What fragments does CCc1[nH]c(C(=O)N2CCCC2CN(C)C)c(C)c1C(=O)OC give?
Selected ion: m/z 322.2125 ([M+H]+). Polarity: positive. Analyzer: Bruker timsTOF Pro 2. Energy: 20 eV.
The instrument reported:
- s (>30%): 277.156 [C15H21N2O3+], 322.214 [C17H28N3O3+], 129.139 [C7H17N2+]
- m (5-30%): 84.081 [C5H10N+]
- w (<5%): 155.118 [C8H15N2O+], 194.082 [C10H12NO3+]
Ion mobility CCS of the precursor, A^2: 183.4
